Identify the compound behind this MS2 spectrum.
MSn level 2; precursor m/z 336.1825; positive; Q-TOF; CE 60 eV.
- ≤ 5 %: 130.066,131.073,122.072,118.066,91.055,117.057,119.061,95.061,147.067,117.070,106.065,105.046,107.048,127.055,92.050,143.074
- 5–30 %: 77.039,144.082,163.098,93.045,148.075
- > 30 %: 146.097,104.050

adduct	[M+H]+
formula	C19H21N5O
smiles	Cc1nn(C)c2ncc(NC(=O)C3CCCN3c3ccccc3)cc12
